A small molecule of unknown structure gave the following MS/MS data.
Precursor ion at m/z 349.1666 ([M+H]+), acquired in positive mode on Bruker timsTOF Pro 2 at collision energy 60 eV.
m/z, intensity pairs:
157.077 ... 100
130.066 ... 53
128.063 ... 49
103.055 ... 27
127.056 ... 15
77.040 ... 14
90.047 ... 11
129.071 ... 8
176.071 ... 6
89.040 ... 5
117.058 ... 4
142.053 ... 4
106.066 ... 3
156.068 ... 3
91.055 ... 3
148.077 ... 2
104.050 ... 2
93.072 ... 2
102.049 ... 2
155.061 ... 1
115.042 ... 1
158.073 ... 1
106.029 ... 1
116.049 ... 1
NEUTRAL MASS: 348.1586
PRECURSOR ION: C20H21N4O2+
FRAGMENTS: 176.071 C10H10NO2+, 157.077 C10H9N2+, 130.066 C9H8N+, 90.047 C7H6+, 77.040 C6H5+
DIAGNOSTIC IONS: 91.055 = benzyl/tropylium; 77.040 = phenyl
FORMULA: C20H20N4O2
RDBE: 13
GROUPS: amide, benzene ring, pyridine, pyrazole
SMILES: C(=O)(NCc1ccc(-n2cccn2)cc1)c1cc2c([nH]c1=O)CCCC2
NAME: 2-oxo-N-{[4-(1H-pyrazol-1-yl)phenyl]methyl}-1,2,5,6,7,8-hexahydroquinoline-3-carboxamide
